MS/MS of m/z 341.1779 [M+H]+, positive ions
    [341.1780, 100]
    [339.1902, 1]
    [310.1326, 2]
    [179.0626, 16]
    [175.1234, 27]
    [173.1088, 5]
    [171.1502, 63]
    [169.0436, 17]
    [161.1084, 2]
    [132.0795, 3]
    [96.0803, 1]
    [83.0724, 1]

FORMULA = C19H21FN4O
PRECURSOR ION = C19H22FN4O+
FRAGMENTS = 179.0626 C9H8FN2O+; 175.1234 C11H15N2+
GROUPS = tertiary amine; benzene ring; pyridine; pyrrolidine; aryl fluoride
SMILES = CN(CC1CCN(C)C1c1cccnc1)c1nc2cc(F)ccc2o1
INSTRUMENT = Bruker timsTOF Pro 2
COLLISION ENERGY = 20 eV
CCS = 179.3
